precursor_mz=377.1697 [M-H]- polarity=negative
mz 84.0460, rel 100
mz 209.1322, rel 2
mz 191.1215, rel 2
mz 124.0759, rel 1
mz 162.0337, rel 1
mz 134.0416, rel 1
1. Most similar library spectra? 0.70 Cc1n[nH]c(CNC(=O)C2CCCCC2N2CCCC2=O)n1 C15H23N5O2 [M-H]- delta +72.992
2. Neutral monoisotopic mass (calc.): 378.1777
3. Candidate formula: C20H27FN2O2S
4. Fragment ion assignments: 84.0460 C4H6NO-
5. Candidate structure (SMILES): CSCc1cc(F)ccc1CNC(=O)C1CCCCC1N1CCCC1=O
6. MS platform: Bruker timsTOF Pro 2
7. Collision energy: 60 eV
8. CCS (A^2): 187.7
